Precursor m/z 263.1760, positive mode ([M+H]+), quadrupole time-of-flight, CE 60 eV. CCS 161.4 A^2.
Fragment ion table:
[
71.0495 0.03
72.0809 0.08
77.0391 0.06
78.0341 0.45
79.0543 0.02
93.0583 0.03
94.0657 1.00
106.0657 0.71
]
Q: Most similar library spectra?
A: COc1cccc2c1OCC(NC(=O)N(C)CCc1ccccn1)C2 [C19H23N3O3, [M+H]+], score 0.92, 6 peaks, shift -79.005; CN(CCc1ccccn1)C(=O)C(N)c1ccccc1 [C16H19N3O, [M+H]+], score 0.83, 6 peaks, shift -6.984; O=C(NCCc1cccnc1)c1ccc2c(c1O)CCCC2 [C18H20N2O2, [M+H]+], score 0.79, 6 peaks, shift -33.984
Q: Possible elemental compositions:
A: C8H22N8S (-0.3 ppm), C12H23FN2O3 (-2.1 ppm), C15H22N2O2 (+2.3 ppm), C14H27ClO2 (-4.7 ppm), C8H19FN8O (+8.2 ppm); 7 CHNOPSFCl formulas within 10 ppm
Q: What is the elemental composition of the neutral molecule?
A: C15H22N2O2
Q: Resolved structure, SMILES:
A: CCCN(CCc1ccccn1)C(=O)C1(O)CCC1
